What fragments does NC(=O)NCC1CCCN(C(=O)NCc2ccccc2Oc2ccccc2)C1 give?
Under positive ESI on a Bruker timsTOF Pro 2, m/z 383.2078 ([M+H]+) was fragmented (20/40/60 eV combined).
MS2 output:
77.0386 (0.062) C6H5+,
81.0699 (0.059) C6H9+,
96.0809 (0.061) C6H10N+,
98.0965 (0.080) C6H12N+,
115.0545 (0.038),
115.1231 (0.062) C6H15N2+,
124.0760 (0.043) C7H10NO+,
129.0698 (0.039),
141.1028 (0.349) C7H13N2O+,
153.0701 (0.109) C12H9+,
155.0862 (0.428) C12H11+,
158.1296 (0.047) C7H16N3O+,
165.0704 (0.218) C13H9+,
167.0821 (0.228) C8H11N2O2+,
181.0651 (0.040) C13H9O+,
183.0811 (1.000) C13H11O+,
196.1086 (0.034) C9H14N3O2+,
340.2030 (0.032) C20H26N3O2+,
366.1817 (0.634) C21H24N3O3+,
383.2084 (0.041) C21H27N4O3+
